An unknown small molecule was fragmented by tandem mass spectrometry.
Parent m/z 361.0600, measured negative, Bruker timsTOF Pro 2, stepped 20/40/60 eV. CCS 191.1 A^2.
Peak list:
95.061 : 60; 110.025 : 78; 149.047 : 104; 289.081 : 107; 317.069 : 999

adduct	[M-H]-
fragments	317.069 C16H14ClN2O3-, 110.025 C5H4NO2-, 95.061 C5H7N2-
neutral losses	CO2 (carbon dioxide) to 317.069
formula	C17H15ClN2O5
groups	carboxylic acid; amide; lactam; benzene ring; furan; aryl chloride
smiles	O=C(O)c1ccc(C(=O)NC2CCCN(c3ccccc3Cl)C2=O)o1
